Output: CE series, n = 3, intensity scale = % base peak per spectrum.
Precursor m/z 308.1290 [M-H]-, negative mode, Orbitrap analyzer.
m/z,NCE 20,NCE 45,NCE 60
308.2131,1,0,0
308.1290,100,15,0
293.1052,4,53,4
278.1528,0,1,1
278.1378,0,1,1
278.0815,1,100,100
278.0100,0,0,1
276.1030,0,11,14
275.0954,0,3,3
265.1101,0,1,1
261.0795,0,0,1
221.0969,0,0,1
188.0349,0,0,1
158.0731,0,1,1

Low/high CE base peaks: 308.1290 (C19H18NO3-) / 278.0815 (C17H12NO3-).
Which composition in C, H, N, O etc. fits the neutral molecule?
C19H19NO3
Annotated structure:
COc1ccc2c(=O)c(-c3c(C)cc(C)cc3C)c(O)[nH]c2c1
